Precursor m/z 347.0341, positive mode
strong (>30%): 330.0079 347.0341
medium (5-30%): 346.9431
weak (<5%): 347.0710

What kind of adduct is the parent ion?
[M+H]+
What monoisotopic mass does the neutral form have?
346.0276
Formulas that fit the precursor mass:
C17H12Cl2N2O2 (-2.2 ppm), C8H14Cl2FN6O2P (-2.5 ppm), C10H11ClF4N4OS (-2.9 ppm), C12H9ClF2N4O4 (-3.5 ppm), C24H7FS (+4.5 ppm); 73 CHNOPSFCl formulas within 5 ppm
Neutral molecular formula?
C17H12Cl2N2O2
Assigned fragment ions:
330.0079 C17H10Cl2NO2+
Annotation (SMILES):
Cc1ccc(N=c2oc3c(Cl)cc(Cl)cc3cc2C(N)=O)cc1
MS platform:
Orbitrap ID-X
CE:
20% (normalized)
